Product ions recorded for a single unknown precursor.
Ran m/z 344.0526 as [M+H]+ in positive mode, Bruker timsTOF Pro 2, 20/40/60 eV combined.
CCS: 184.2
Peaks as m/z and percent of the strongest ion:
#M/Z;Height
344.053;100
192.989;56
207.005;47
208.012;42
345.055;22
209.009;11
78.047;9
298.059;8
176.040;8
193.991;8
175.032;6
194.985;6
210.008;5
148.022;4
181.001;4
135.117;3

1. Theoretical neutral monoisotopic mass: 343.0449
2. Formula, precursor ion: C16H14N3O2S2+
3. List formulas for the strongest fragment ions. 298.059 C16H14N2S2+, 207.005 C9H7N2S2+, 192.989 C8H5N2S2+, 176.040 C9H8N2S+, 175.032 C9H7N2S+, 78.047 C6H6+
4. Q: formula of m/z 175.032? C9H7N2S+
5. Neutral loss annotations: NO2 (a nitro radical) to 298.059
6. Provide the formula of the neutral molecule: C16H13N3O2S2
7. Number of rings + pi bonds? 12
8. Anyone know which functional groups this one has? nitro; thioether; benzene ring; thiophene; pyrimidine
9. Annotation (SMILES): O=[N+]([O-])c1ccc(CSc2ncnc3sc4c(c23)CCC4)cc1
